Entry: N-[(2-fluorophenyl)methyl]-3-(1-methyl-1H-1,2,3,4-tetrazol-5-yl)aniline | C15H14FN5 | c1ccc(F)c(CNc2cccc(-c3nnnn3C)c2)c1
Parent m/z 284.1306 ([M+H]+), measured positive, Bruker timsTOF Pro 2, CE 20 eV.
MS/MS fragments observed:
+++ [over 30%] at m/z 227.099, 241.114, 284.131 [C15H15FN5+].
++ [5 to 30%] at m/z 109.045 [C7H6F+], 131.061.
+ [up to 5%] at m/z 160.087, 256.125.
CCS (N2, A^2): 162.6
